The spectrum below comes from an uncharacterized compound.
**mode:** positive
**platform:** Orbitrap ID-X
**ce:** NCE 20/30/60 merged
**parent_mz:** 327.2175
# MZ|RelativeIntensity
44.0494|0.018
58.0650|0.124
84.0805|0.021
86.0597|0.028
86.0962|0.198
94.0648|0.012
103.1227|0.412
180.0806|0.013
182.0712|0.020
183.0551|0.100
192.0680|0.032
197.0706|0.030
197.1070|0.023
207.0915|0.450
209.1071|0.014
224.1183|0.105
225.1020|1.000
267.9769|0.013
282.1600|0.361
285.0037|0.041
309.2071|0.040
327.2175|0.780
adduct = [M+H]+
formula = C19H26N4O
groups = amide; tertiary amine; benzene ring; pyrazole
smiles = CN(C)CCCNC(=O)c1ccccc1-c1n[nH]c2c1CCCC2
